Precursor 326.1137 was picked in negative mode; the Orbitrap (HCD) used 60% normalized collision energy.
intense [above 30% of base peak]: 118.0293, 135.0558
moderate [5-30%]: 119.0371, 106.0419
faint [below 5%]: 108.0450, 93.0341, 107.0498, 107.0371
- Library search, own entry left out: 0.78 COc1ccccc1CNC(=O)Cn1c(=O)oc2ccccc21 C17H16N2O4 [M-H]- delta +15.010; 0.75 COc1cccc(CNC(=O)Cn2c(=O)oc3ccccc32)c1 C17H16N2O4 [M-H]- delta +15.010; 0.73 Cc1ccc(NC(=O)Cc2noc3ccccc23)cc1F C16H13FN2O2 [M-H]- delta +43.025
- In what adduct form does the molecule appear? [M-H]-
- Mass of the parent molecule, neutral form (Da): 327.1219
- Molecular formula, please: C17H17N3O4
- Main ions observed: 135.0558 C7H7N2O-, 119.0371 C7H5NO-, 118.0293 C7H4NO-
- Which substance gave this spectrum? {4-[(E)-{2-[(4-methylphenyl)carbamoyl]hydrazinylidene}methyl]phenoxy}acetic acid
- Best-matching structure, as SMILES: Cc1ccc(NC(=O)NN=Cc2ccc(OCC(=O)O)cc2)cc1
